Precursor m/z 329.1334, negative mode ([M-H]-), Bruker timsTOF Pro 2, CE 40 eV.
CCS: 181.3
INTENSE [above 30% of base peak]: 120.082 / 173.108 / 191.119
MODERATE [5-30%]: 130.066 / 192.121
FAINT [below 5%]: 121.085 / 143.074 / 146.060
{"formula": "C18H22N2O2S", "smiles": "Cc1cccc(C)c1NC(=O)CN(C)C(=O)CCc1cccs1", "name": "N-{[(2,6-dimethylphenyl)carbamoyl]methyl}-N-methyl-3-(thiophen-2-yl)propanamide"}
